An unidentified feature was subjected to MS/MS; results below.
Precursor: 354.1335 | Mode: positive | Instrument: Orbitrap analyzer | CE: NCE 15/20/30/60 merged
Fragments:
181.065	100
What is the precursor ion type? [M+H]+
Enter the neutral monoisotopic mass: 353.1263
Parent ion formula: C20H20NO5+
Annotated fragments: 181.065 C13H9O+
Identify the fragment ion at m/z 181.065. C13H9O+
Best-fit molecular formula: C20H19NO5
What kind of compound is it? 1-benzopyrans
Propose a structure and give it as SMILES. NC(CC1c2ccccc2Oc2ccccc21)(C(=O)O)C1CC1C(=O)O
